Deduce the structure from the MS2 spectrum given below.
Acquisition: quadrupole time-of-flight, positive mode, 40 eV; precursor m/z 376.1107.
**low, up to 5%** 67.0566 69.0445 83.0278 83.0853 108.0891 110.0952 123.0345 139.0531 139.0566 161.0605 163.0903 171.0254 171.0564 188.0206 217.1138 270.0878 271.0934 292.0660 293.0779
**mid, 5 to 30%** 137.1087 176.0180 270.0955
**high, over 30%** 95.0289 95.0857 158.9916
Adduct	[M+Na]+
Neutral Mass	353.1209
Precursor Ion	C16H20FN3NaO3S+
Fragments	270.0955 C13H17FNO2S+; 176.0180 C6H7FNO2S+; 158.9916 C6H4FO2S+; 95.0857 C7H11+; 95.0289 C6H4F+
Formula	C16H20FN3O3S
Rdbe	8
Groups	sulfonamide; benzene ring; aryl fluoride
Smiles	Cc1nc(C2(NS(=O)(=O)c3ccccc3F)CCCCCC2)no1
